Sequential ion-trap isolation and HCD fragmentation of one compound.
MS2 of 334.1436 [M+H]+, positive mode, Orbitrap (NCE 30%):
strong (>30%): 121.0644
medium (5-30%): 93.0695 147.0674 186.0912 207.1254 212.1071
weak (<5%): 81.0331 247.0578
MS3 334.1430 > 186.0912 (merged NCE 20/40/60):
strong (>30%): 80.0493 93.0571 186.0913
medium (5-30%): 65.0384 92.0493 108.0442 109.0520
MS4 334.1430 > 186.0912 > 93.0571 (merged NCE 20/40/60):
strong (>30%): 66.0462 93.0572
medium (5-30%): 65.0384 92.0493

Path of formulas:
C21H20NO3+ -(C9H8O2)-> C12H12NO+ -(C6H5O)-> C6H7N+
Question: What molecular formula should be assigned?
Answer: C21H19NO3
Question: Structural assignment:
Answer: CC(Oc1ccccc1)C(=O)Nc1ccccc1Oc1ccccc1
